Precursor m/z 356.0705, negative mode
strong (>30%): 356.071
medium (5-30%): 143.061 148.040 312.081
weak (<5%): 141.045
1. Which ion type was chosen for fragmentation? [M-H]-
2. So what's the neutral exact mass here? 357.0783
3. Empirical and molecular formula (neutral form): C17H15N3O4S
4. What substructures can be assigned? carboxylic acid, aniline nitrogen, sulfonamide, benzene ring, pyrazole
5. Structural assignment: Cc1cc(NS(=O)(=O)c2cnn(-c3ccccc3)c2)cc(C(=O)O)c1
6. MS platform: Orbitrap ID-X
7. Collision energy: 20% (normalized)
